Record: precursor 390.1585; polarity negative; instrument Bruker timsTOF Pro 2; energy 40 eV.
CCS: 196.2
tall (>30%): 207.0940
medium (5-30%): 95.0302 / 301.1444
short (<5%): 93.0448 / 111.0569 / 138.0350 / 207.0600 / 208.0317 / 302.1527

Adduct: [M+HCOO]-
Candidate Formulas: C17H20FN5O2 (+0.6 ppm), C9H24FN7O4S (+2.5 ppm), C12H20F5N5O (+4.3 ppm), C9H21F2N7O5 (+8.9 ppm); 47 CHNOPSFCl formulas within 10 ppm
Formula: C17H20FN5O2
Precursor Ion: C18H21FN5O4-
Smiles: Cc1[nH]ncc1CNC(=O)N1CCN(C(=O)c2cccc(F)c2)CC1
